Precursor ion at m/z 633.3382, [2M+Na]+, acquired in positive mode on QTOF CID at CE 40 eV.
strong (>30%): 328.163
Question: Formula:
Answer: C16H23N3O3
